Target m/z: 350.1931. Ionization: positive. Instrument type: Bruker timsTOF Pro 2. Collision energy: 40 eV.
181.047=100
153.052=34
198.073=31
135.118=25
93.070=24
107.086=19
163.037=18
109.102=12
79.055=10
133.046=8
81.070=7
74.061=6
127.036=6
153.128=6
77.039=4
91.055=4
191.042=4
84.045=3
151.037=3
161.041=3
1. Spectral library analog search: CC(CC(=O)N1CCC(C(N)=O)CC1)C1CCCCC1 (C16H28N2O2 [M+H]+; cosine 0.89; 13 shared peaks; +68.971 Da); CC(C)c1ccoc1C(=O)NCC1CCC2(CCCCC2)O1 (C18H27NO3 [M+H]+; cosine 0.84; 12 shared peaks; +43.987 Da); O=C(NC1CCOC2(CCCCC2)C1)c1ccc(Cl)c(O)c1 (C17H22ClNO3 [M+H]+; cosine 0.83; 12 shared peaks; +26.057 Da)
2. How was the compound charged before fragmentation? [M+H]+
3. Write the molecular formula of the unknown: C20H25F2NO2
4. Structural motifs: amide; benzene ring; aryl fluoride
5. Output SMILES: O=C(NC1CCOC2(CCCCC2)C1)C1CC1c1ccc(F)cc1F
